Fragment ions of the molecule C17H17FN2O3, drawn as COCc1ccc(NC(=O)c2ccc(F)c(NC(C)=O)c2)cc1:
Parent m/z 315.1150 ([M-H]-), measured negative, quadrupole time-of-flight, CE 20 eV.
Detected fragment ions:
small peaks [below 5%]:
132.0456 [C8H6NO-]
mid-size peaks [5-30%]:
273.1046 [C15H14FN2O2-],263.0833
big peaks [above 30% of base peak]:
295.1093 [C17H15N2O3-],315.1157 [C17H16FN2O3-]
CCS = 180.7
